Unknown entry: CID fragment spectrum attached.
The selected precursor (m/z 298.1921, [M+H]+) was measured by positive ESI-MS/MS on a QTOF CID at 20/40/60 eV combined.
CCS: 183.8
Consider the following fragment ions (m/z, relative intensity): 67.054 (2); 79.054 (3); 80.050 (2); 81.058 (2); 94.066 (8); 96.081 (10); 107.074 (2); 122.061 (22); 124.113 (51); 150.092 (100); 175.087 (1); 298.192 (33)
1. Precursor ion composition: C18H24N3O+
2. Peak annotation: 150.092 C9H12NO+, 124.113 C8H14N+, 122.061 C7H8NO+, 96.081 C6H10N+, 94.066 C6H8N+, 79.054 C6H7+
3. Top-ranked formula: C18H23N3O
4. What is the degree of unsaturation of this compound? 9
5. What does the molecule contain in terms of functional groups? amide; secondary amine; benzene ring
6. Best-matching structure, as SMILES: CCn1c(C)cc(C(=O)Nc2ccc3c(c2)CNCC3)c1C
